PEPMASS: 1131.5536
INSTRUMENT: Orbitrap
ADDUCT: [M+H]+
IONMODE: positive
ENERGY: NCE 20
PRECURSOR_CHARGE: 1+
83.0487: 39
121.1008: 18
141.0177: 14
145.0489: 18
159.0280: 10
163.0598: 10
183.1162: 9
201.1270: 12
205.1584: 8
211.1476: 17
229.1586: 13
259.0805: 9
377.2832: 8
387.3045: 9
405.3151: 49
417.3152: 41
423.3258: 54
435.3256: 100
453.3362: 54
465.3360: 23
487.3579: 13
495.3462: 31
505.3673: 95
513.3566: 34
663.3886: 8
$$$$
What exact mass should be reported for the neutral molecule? 1130.5509. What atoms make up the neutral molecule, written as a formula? C55H86O24. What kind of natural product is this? Terpenoids / Triterpenoids / Oleanane triterpenoids. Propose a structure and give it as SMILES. CC=C(C)C(=O)OC1C(OC(C)=O)C2(CO)C(O)CC3(C)C(=CCC4C5(C)CCC(OC6OC(C(=O)O)C(OC7OC(CO)C(O)C(O)C7O)C(O)C6OC6OC(CO)C(O)C(O)C6O)C(C)(CO)C5CCC43C)C2CC1(C)C. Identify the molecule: beta-Escin. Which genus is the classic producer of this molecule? Aesculus.
